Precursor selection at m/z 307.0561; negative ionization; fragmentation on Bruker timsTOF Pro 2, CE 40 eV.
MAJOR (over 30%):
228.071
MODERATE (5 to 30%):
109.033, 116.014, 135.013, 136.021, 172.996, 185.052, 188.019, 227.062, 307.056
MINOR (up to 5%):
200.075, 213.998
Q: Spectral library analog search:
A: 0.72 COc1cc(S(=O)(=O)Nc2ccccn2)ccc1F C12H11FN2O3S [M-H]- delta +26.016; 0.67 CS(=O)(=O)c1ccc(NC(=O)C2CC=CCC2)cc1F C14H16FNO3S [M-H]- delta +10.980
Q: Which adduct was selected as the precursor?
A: [M-H]-
Q: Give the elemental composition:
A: C14H13FN2O3S
Q: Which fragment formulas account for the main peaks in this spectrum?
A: 228.071 C13H9FN2O-, 227.062 C13H8FN2O-, 188.019 C7H7FNO2S-, 172.996 C6H4FNO2S-, 136.021 C7H3FNO-
Q: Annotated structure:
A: Cc1ncccc1C(=O)Nc1ccc(S(C)(=O)=O)c(F)c1
